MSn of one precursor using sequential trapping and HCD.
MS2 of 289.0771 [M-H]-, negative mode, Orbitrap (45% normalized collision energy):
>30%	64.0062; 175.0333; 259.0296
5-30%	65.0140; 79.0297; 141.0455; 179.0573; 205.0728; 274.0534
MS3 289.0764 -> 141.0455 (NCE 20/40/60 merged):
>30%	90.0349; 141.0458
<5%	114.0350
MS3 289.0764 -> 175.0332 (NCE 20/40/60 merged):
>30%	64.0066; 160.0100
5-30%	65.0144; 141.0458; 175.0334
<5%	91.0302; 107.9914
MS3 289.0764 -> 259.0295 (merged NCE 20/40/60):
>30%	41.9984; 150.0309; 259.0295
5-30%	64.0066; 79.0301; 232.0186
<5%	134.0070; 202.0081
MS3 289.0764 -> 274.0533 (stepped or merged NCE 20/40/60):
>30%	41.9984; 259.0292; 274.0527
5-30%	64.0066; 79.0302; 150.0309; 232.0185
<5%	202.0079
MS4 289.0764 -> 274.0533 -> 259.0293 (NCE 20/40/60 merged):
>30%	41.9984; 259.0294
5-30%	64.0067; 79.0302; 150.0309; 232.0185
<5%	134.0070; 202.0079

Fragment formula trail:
C13H13N4O2S- -(C2H6)-> C11H7N4O2S-
C13H13N4O2S- -(CH3)-> C12H10N4O2S- -(CH3)-> C11H7N4O2S-
Formula: C13H14N4O2S
Smiles: CC(Nc1c(C#N)c(=O)n(C)c(=O)n1C)c1ccsc1
